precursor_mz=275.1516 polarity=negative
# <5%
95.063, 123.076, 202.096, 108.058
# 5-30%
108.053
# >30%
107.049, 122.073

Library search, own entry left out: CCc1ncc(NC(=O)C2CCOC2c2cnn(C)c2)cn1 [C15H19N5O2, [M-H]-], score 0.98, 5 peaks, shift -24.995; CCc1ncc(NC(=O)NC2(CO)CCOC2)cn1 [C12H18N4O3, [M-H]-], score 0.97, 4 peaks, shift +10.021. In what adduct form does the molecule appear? [M-H]-. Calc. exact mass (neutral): 276.1586. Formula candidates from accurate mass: C14H20N4O2 (+0.9 ppm), C11H21FN4O3 (-3.2 ppm), C12H25N2O3P (-5.1 ppm), C13H24O6 (+5.8 ppm); 9 CHNOPSFCl formulas within 10 ppm. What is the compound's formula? C14H20N4O2. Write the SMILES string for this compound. O=C(Nc1cnc(CC)nc1)C12CNCC1CCOC2. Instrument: Bruker timsTOF Pro 2. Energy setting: 60 eV. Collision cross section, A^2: 168.8.
